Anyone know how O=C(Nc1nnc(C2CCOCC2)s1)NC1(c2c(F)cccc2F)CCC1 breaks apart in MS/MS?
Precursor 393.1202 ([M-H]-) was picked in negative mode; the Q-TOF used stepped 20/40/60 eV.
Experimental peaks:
s >30%: 330.1086 [C17H17FN3OS-]	187.0676 [C11H8FN2-]	184.0549 [C7H10N3OS-]	209.0503 [C8H9N4OS-]
m 5-30%: 393.1213 [C18H19F2N4O2S-]	72.9873	373.1141 [C18H18FN4O2S-]
w <5%: 205.0781 [C11H10FN2O-]	177.0465 [C9H6FN2O-]
Ion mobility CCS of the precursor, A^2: 197.9
